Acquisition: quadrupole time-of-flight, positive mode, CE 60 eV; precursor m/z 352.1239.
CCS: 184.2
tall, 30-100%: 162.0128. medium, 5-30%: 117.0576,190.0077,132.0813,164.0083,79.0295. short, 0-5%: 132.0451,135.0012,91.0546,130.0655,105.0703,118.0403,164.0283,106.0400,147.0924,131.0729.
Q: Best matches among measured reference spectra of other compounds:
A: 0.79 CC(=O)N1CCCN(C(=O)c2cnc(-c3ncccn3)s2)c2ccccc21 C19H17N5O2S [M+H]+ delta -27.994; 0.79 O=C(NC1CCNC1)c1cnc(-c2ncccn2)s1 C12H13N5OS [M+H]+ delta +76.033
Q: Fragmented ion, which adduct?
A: [M+H]+
Q: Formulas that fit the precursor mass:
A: C17H22ClN3OS (-1.7 ppm), C18H17N5OS (+3.5 ppm), C14H20ClF6N (-6.3 ppm); 76 CHNOPSFCl formulas within 10 ppm
Q: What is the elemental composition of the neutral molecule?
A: C18H17N5OS
Q: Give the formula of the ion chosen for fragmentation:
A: C18H18N5OS+
Q: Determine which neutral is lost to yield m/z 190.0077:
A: C10H14N2
Q: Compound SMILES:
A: CN1CCN(C(=O)c2cnc(-c3ncccn3)s2)c2ccccc2C1
